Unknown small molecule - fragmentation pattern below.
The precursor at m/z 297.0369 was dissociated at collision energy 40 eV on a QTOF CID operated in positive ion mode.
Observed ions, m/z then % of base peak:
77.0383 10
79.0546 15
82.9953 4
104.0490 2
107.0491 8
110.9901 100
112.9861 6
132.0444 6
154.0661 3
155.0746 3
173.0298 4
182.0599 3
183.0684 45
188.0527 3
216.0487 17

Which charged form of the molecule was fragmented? [M+H]+. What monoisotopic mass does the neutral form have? 296.0289. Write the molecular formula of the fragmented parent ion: C12H13N2O3S2+. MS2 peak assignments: 216.0487 C12H10NOS+, 132.0444 C8H6NO+, 110.9901 C5H3OS+, 82.9953 C4H3S+, 77.0383 C6H5+. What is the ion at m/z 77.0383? C6H5+. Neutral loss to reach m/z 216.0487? H3NO2S. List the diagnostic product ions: 77.0383 = phenyl. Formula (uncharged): C12H12N2O3S2. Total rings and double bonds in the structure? 8. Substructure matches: amide, sulfonamide, benzene ring, thiophene. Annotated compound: N-(4-methyl-3-sulfamoylphenyl)thiophene-3-carboxamide. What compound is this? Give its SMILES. Cc1ccc(NC(=O)c2ccsc2)cc1S(N)(=O)=O.
